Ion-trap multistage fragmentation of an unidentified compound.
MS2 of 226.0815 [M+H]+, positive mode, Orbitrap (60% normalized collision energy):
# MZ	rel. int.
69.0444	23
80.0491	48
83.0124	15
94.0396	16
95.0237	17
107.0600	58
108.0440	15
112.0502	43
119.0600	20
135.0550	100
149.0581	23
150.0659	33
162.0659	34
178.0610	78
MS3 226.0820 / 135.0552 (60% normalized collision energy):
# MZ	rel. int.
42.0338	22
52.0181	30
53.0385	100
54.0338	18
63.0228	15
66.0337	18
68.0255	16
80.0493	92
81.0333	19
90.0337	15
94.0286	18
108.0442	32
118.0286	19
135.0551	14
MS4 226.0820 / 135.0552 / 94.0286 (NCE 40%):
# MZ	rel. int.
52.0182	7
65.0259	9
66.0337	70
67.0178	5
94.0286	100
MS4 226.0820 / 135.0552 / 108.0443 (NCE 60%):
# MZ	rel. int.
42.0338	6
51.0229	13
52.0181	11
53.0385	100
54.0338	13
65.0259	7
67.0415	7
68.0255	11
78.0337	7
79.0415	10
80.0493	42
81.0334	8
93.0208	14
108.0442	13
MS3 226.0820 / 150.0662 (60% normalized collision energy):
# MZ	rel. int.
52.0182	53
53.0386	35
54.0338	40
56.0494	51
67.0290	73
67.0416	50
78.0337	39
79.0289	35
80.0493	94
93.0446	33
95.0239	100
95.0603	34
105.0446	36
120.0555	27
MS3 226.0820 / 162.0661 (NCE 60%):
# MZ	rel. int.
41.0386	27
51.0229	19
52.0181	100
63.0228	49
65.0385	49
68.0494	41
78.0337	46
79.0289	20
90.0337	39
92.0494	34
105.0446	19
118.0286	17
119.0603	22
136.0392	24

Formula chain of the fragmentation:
C9H12N3O4+, minus C2H5NO3 gives C7H7N2O+, minus C2H3N gives C5H4NO+
C9H12N3O4+, minus C2H5NO3 gives C7H7N2O+, minus CHN gives C6H6NO+
C9H12N3O4+, minus C2H4O3 gives C7H8N3O+
C9H12N3O4+, minus CH4O3 gives C8H8N3O+
Identify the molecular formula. C9H11N3O4. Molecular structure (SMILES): N=c1ccn2c(n1)OC1C(O)C(CO)OC12.
